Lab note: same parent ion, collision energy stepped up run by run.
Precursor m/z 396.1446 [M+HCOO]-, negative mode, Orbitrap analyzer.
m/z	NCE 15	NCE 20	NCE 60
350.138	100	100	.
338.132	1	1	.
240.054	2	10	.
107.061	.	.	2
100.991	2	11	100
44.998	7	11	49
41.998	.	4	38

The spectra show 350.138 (C16H21ClN5O2-) as the strongest signal at low energy, with 100.991 (C3H2ClN2-) taking its place at high energy.
Formula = C16H22ClN5O2
Smiles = Cc1cc(CC(=O)NC2CC(Cn3cc(Cl)cn3)CC2O)n(C)n1
